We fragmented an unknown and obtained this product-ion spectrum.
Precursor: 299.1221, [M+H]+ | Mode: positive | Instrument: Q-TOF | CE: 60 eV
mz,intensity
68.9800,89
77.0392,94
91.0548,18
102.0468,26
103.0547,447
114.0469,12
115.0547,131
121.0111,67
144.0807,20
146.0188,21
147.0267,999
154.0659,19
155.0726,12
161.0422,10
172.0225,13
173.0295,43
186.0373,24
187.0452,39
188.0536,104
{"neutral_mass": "298.1140", "precursor_ion": "C17H19N2OS+", "fragments": "188.0536 C11H10NS+; 77.0392 C6H5+; 68.9800 C3HS+", "diagnostic_ions": "77.0392 = phenyl", "formula": "C17H18N2OS", "rdbe": "10", "groups": "amide, benzene ring, thiazole", "smiles": "c1ccc(-c2csc(C)n2)cc1CNC(=O)C1CC=CC1"}
